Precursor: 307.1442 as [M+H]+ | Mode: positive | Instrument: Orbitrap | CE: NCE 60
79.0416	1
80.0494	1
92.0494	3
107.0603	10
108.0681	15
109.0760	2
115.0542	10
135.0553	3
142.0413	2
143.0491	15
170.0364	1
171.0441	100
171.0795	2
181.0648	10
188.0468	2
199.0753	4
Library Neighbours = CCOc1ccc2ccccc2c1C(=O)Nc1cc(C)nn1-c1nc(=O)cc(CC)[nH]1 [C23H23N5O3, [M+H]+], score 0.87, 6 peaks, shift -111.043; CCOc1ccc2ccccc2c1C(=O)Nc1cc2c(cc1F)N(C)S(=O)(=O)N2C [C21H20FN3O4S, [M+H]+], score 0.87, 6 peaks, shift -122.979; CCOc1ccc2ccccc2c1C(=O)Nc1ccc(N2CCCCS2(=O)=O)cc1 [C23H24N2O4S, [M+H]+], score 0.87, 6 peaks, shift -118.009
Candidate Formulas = C19H18N2O2 (+0.3 ppm), C16H22ClF3 (+2.3 ppm), C14H19ClN6 (+3.1 ppm); 17 CHNOPSFCl formulas within 5 ppm
Formula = C19H18N2O2
Precursor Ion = C19H19N2O2+
Smiles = c1(C(=O)NCc2cccnc2)c(OCC)ccc2ccccc12
